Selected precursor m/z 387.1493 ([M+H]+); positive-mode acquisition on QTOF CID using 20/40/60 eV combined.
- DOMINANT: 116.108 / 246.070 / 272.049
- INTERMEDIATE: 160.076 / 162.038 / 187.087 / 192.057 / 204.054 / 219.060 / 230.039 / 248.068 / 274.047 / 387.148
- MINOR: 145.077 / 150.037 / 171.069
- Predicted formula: C19H22N4O3S
- Deduced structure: CC(NC(=O)Nc1nc(-c2ccc3c(c2)CCC(=O)N3)cs1)C1CCOC1
- Best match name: 3-[4-(2-oxo-1,2,3,4-tetrahydroquinolin-6-yl)-1,3-thiazol-2-yl]-1-[1-(oxolan-3-yl)ethyl]urea
